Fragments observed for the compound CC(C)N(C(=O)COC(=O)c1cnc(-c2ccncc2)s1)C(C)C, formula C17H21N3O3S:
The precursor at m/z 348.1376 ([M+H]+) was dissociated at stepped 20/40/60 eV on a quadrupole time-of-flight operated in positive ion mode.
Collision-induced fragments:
348.138 100 C17H22N3O3S+
163.033 38 C8H7N2S+
207.023 30
189.014 8 C9H5N2OS+
114.128 7 C7H16N+
161.017 7 C8H5N2S+
105.045 6
176.041 5 C9H8N2S+
188.028 4
100.112 3 C6H14N+
72.081 3 C4H10N+
151.033 2
306.091 2 C14H16N3O3S+
Collision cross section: 196.3
